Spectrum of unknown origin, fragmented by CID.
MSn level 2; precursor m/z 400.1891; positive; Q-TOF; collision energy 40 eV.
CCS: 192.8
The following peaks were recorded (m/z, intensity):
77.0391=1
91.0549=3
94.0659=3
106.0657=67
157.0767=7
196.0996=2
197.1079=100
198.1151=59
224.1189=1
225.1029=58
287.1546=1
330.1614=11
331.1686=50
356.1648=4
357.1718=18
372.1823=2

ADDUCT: [M+H]+
FORMULA: C22H21N7O
NAME: 3-phenyl-N-{4-[(1H-1,2,3,4-tetrazol-5-yl)methyl]phenyl}-5H,6H,7H,8H-imidazo[1,5-a]pyridine-7-carboxamide
SMILES: c1(-c2ncc3n2CCC(C(=O)Nc2ccc(Cc4nnn[nH]4)cc2)C3)ccccc1
